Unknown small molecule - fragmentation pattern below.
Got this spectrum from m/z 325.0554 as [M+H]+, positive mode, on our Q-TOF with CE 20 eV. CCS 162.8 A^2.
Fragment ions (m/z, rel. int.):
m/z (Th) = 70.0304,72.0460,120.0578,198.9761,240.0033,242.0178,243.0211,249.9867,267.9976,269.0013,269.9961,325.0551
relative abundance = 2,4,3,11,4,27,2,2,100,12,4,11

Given [M+H]+, one obtains M = 325.0554 - 1.0073 = 324.0481 Da.
Elemental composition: C14H17BrN2O2, +2.4 ppm, RDBE 7.
Major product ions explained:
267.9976 C11H11BrNO2+, loss of C3H7N
242.0178 C10H13BrNO+, loss of C4H5NO
240.0033 C10H11BrNO+, loss of C4H7NO
198.9761 C8H8BrO+, loss of C6H10N2O
72.0460 C3H6NO+, loss of C11H12BrNO
Fragment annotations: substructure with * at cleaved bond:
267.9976 *C(=O)N1CCOC(c2ccccc2Br)C1
242.0178 *N1CCOC(c2ccccc2Br)C1
240.0033 *N1CCOC(c2ccccc2Br)C1
Top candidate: 2-(2-bromophenyl)-N-cyclopropylmorpholine-4-carboxamide, C14H17BrN2O2, SMILES O=C(NC1CC1)N1CCOC(c2ccccc2Br)C1
Chiral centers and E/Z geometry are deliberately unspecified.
